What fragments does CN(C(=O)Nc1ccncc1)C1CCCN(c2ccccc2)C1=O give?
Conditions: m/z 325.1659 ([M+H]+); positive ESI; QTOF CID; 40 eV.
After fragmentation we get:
121.040  100% (C6H5N2O+)
146.097  33% (C10H12N+)
84.081  17% (C5H10N+)
175.087  3% (C10H11N2O+)
187.124  3% (C12H15N2+)
204.077  2% (C10H10N3O2+)
CCS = 168.4
